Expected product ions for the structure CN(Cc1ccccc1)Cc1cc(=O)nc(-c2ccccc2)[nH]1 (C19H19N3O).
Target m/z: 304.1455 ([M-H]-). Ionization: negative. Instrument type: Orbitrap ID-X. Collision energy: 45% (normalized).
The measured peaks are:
major (above 30% of base peak)	184.0633 [C11H8N2O-] / 185.0712 [C11H9N2O-]
moderate (5-30%)	65.9979 / 304.1445 [C19H18N3O-]
minor (below 5%)	170.0477 [C10H6N2O-] / 212.0821 [C12H10N3O-]
